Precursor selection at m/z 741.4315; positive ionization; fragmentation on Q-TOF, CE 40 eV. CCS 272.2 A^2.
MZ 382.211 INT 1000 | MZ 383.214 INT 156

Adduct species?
[2M+Na]+
What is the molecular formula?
C20H29N3O3
Which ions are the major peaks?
382.211 C20H29N3NaO3+
